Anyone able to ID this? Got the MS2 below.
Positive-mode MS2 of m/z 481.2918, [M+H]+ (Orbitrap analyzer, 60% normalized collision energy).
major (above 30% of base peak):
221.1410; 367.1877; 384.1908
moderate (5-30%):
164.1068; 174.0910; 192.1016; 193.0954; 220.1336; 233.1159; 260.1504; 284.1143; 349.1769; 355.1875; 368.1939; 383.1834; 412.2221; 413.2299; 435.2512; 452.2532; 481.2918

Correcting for [M+H]+, the parent compound comes out at 481.2918 - 1.0073 = 480.2845 Da.
Mass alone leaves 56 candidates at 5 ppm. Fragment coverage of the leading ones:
C26H44N2O2S2 +0.2 ppm, 96%
C26H36N6O3 -0.8 ppm, 100%
C21H37ClN10O +1.0 ppm, 95%
C20H42Cl2N8O -2.8 ppm, 89%
Final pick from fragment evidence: C26H36N6O3, at -0.8 ppm, RDBE 12.
Proposed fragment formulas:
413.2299 C21H29N6O3+, loss of C5H8
384.1908 C19H24N6O3+, loss of C7H13
383.1834 C19H23N6O3+, loss of C7H14
367.1877 C19H23N6O2+, loss of C7H14O
192.1016 C11H14NO2+, loss of C15H23N5O
Fragment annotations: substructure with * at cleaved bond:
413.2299 *N1CCC(=O)N(C)c2cnc(Nc3ccc(N4CCC(O)CC4)cc3OCC)nc21
384.1908 *Oc1cc(N2CCC(O)CC2)ccc1Nc1ncc2c(n1)N(*)CCC(=O)N2C
383.1834 *Oc1cc(N2CCC(O)CC2)ccc1Nc1ncc2c(n1)N(*)CCC(=O)N2C
367.1877 *c1cc(N2CCC(O)CC2)ccc1Nc1ncc2c(n1)N(*)CCC(=O)N2C
The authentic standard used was Mps1-IN-2, C26H36N6O3, SMILES CCOc1cc(N2CCC(O)CC2)ccc1Nc1ncc2c(n1)N(C1CCCC1)CCC(=O)N2C.
What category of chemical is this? Piperidines / Phenylpiperidines
